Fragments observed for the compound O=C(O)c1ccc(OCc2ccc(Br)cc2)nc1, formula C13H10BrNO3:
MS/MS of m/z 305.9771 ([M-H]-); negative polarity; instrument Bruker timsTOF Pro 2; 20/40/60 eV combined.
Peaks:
major: 93.0223 [C5H3NO-], 261.9873 [C12H9BrNO-] | moderate: 78.9189 [Br-], 305.9772 [C13H9BrNO3-] | minor: 171.9403
CCS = 171.6
